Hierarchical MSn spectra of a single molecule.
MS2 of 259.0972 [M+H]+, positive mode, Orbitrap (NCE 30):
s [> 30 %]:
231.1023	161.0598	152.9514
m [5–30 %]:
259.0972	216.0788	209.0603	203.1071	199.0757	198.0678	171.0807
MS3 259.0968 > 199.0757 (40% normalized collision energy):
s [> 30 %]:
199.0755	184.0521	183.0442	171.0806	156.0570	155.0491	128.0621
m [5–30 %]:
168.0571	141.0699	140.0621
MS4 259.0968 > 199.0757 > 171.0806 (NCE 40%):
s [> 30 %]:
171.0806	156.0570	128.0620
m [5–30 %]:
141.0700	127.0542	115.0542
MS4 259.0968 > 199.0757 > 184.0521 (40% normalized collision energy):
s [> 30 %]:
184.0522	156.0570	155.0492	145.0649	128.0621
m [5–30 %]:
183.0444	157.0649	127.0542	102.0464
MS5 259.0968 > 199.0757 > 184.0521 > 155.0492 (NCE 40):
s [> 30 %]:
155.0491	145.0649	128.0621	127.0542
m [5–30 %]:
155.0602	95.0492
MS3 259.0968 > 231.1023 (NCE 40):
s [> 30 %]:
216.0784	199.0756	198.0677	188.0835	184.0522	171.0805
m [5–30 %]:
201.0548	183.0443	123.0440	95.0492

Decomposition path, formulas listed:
C15H15O4+ -(C2H4O2)-> C13H11O2+ -(CO)-> C12H11O+
C15H15O4+ -(C2H4O2)-> C13H11O2+ -(CH3)-> C12H8O2+ -(CHO)-> C11H7O+
C15H15O4+ -(CO)-> C14H15O3+
Formula	C15H14O4
Name	Yangonin
Smiles	c1c(OC)cc(=O)oc1C=Cc1ccc(OC)cc1
